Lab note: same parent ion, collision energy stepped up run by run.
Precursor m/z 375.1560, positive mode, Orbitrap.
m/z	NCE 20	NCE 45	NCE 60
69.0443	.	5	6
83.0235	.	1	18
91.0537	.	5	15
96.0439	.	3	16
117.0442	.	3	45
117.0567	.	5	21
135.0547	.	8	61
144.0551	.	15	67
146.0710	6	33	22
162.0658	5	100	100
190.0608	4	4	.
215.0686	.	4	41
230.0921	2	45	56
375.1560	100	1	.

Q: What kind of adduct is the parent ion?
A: [M+H]+
Q: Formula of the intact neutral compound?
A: C20H18N6O2
Q: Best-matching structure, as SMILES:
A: COc1cccc(-c2cc(NC(=O)c3cccc(-n4cccn4)n3)n(C)n2)c1
